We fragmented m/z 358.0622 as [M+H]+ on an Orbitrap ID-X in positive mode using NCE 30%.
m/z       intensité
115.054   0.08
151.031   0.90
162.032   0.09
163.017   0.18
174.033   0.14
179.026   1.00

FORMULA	C14H16ClN3O4S
SMILES	Cn1cnc(S(=O)(=O)NCC(Cc2ccccc2Cl)C(=O)O)c1
